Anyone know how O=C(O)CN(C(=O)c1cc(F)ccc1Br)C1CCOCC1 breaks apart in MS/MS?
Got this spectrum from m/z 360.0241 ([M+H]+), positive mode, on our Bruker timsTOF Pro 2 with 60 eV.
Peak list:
TALL [> 30 %] | 172.9401 [C6H3BrF+], 200.9350 [C7H3BrFO+], 200.9460
MEDIUM [5–30 %] | 94.0218 [C6H3F+], 202.9381
SHORT [≤ 5 %] | 112.0316, 152.9340 [C6H2Br+]
Ion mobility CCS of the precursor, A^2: 164.9
